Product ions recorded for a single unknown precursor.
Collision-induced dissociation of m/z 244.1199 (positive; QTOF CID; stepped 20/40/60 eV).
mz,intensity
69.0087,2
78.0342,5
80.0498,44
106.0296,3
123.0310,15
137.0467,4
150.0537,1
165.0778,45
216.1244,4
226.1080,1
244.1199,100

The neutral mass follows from [M+H]+ as 244.1199 - 1.0073 = 243.1126 Da.
Even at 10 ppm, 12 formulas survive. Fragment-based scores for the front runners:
C9H14FN5O2 -2.2 ppm, 99%
C12H13N5O +2.5 ppm, 100%
C10H18N3O2P -4.3 ppm, 95%
C11H17NO5 +8.0 ppm, 96%
Consensus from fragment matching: C12H13N5O (+2.5 ppm error, RDBE 9).
Subformula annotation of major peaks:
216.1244 C11H14N5+, loss of carbon monoxide (CO)
165.0778 C7H9N4O+, loss of C5H5N
137.0467 C5H5N4O+, loss of C7H9N
123.0310 C4H3N4O+, loss of C8H11N
80.0498 C5H6N+, loss of C7H8N4O
78.0342 C5H4N+, loss of C7H10N4O
Putative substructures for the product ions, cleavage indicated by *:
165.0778 *C(=O)Nc1nnc2n1CCCC2
80.0498 *c1ccncc1
78.0342 *c1ccncc1
Result: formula C12H13N5O, SMILES O=C(Nc1nnc2n1CCCC2)c1ccncc1
